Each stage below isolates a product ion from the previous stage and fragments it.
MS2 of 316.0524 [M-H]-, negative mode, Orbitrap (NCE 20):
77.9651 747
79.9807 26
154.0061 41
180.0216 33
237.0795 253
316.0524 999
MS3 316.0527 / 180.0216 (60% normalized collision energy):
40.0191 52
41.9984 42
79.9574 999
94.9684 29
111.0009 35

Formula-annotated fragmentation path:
C12H15ClN3O3S-, minus C3H8N2O2S gives C9H7ClNO-
Formula	C12H16ClN3O3S
Smiles	C1CCN(S(N)(=O)=O)CCN1C(=O)c1ccc(Cl)cc1
